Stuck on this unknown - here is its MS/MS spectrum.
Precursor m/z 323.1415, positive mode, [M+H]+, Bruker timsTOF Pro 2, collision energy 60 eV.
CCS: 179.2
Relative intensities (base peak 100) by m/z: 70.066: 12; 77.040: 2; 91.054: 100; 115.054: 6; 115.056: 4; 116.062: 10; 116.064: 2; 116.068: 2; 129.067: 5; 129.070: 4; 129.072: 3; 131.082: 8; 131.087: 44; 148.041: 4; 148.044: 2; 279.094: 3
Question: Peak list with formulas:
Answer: 129.070 C10H9+; 116.062 C9H8+; 115.054 C9H7+; 91.054 C7H7+; 70.066 C4H8N+
Question: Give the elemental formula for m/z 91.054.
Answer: C7H7+
Question: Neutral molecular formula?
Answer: C16H22N2O3S
Question: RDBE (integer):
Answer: 7
Question: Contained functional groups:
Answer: amide, sulfonamide, benzene ring, pyrrolidine
Question: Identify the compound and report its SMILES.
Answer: O=S(C)(=O)N1CCCC1C(=O)NC1CCCc2ccccc21
